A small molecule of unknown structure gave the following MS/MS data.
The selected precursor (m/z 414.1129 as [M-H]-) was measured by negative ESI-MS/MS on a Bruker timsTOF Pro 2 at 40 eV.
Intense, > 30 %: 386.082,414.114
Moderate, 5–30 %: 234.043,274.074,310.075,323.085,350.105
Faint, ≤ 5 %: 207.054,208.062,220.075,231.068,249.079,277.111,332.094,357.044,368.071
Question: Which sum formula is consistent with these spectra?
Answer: C23H18ClN5O
Question: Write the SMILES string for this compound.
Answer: N#Cc1c(NC(=O)c2ccccc2Cl)n(CC2CCC2)c2nc3ccccc3nc12
